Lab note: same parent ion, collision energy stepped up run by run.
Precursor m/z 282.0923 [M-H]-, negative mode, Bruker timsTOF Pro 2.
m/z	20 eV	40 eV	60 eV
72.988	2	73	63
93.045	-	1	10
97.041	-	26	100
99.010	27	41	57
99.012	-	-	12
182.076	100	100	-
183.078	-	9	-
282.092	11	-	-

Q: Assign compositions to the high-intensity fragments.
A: 182.076 C8H12N3S-, 99.010 C4H3O3-
Q: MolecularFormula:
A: C12H17N3O3S
Q: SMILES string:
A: O=C(O)CCC(=O)Nc1nnc(C2CCCCC2)s1
